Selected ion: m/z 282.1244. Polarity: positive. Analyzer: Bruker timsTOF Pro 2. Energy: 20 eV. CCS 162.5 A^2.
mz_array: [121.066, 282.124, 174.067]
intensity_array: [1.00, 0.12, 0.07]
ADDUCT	[M+H]+
NEUTRAL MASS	281.1164
FORMULA	C16H15N3O2
FRAGMENTS	174.067 C9H8N3O+, 121.066 C8H9O+
SMILES	COc1ccc(CNc2nc3ccccc3c(=O)[nH]2)cc1
